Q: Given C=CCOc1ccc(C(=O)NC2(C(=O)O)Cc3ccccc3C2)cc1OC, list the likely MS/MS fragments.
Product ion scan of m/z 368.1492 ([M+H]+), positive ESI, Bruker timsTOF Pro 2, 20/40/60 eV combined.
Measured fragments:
91.0548:24[C7H7+] 103.0548:83[C8H7+] 121.0291:49[C7H5O2+] 122.0368:98[C7H6O2+] 131.0497:49[C9H7O+] 135.0811:57[C9H11O+] 149.0239:40[C8H5O3+] 151.0397:82[C8H7O3+] 159.0448:21[C10H7O2+] 163.0760:42[C10H11O2+] 191.0713:999[C11H11O3+]
